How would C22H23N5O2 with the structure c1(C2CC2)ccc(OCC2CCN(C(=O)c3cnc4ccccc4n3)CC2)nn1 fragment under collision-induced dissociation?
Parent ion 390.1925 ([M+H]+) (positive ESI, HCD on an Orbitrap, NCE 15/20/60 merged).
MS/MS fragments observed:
81.0695|0.02
129.0444|0.13
137.0708|0.03
147.0550|0.94
175.0502|0.05
254.1288|1.00
390.1932|0.04
